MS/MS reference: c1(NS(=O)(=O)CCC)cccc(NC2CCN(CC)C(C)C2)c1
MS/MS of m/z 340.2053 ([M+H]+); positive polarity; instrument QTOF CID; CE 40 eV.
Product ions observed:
- Small peaks: 69.0703 [C5H9+], 72.0810 [C4H10N+], 241.1002 [C11H17N2O2S+]
- Mid-size peaks: 134.0847 [C8H10N2+], 233.1894
- Big peaks: 126.1286 [C8H16N+]
CCS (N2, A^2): 178.1
